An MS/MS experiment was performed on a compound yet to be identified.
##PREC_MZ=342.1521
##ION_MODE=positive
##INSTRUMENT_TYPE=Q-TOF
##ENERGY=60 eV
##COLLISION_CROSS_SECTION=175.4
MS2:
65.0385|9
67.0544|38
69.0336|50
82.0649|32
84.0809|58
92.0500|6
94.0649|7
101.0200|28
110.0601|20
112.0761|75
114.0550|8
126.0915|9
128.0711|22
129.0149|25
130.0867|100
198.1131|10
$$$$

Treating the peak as [M+H]+ leaves a neutral of 342.1521 - 1.0073 = 341.1448 Da.
Of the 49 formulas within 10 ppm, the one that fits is C17H21F2NO4 (+2.8 ppm, RDBE 7).
Subformula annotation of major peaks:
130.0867 C6H12NO2+, loss of C11H10F2O2
112.0761 C6H10NO+, loss of C11H12F2O3
84.0809 C5H10N+, loss of C12H12F2O4; tetrahydropyridinium (piperidine type)
69.0336 C4H5O+, loss of C13H17F2NO3
67.0544 C5H7+, loss of C12H15F2NO4
Q: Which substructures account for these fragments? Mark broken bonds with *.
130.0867 *N1CCC(C(=O)O)CC1
84.0809 *C1CCN(*)CC1
We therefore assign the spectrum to N1(C(=O)C(Oc2ccc(F)cc2F)C(C)C)CCC(C(=O)O)CC1, a compound of formula C17H21F2NO4.
